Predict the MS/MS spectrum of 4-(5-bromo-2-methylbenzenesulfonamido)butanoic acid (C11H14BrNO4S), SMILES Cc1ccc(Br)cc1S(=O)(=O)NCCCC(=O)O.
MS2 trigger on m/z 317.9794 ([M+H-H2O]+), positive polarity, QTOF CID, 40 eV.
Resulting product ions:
strong (>30%): 90.0466 168.9650
medium (5-30%): 89.0388
Collision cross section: 160.6
